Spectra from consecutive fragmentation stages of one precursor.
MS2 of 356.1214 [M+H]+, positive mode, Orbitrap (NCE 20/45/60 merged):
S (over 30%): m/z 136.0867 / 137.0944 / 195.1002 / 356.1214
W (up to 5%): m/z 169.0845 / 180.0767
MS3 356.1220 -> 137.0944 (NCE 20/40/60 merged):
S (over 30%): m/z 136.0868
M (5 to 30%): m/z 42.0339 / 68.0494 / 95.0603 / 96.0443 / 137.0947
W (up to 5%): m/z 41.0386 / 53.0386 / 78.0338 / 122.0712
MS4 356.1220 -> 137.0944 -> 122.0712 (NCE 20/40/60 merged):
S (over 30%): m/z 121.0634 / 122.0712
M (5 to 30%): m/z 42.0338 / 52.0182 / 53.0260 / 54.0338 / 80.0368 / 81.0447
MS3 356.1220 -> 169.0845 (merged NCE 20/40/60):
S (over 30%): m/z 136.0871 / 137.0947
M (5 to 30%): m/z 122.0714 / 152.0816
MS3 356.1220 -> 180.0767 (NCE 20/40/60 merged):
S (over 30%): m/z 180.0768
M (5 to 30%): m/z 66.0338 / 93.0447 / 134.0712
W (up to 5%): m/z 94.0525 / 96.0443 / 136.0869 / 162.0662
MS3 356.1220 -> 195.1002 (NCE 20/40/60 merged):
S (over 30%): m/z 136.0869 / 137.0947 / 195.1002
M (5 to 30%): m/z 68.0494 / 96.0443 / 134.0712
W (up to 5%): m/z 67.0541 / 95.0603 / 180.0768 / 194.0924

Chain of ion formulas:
C16H17F3N3O3+ -(C9H6F3O3)-> C7H11N3+ -(CH3)-> C6H8N3+
C16H17F3N3O3+ -(C9H6F3O)-> C7H11N3O2+
C16H17F3N3O3+ -(C8H7F3O)-> C8H10N3O2+
C16H17F3N3O3+ -(C7H4F3O)-> C9H13N3O2+
formula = C16H16F3N3O3
smiles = COC(=O)C1CCc2nnc(COc3cccc(C(F)(F)F)c3)n2C1
